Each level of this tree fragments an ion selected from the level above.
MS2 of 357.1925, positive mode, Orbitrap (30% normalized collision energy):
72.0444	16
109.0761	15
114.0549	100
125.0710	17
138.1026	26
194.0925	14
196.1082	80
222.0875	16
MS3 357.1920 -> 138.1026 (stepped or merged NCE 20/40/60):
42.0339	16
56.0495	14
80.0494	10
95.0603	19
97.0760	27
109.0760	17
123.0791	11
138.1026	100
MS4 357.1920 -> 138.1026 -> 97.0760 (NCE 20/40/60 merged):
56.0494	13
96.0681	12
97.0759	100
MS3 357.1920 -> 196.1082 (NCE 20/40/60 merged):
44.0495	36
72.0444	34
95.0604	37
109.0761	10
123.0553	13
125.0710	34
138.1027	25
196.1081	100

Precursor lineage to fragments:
C19H25N4O3+ -(C12H13NO3)-> C7H12N3+ -(C2H3N)-> C5H9N2+
C19H25N4O3+ -(C10H11NO)-> C9H14N3O2+
- Adduct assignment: [M+H]+
- Formula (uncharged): C19H24N4O3
- Structural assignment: c1nn(C)cc1C1C(C(=O)Nc2ccc(C)c(CC)c2)OCC(=O)N1C
